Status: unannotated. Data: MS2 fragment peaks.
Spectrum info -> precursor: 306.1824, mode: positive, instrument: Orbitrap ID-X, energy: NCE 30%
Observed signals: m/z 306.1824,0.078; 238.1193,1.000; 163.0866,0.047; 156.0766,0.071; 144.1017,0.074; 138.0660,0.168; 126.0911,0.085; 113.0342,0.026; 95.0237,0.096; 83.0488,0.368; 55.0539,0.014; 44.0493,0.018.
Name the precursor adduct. [M+H]+
Suggest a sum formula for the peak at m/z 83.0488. C5H7O+
Provide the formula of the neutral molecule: C16H23N3O3
Best-matching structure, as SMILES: O=C(c1ccnn1C1CCCC1)N1CCOCC12CCOC2
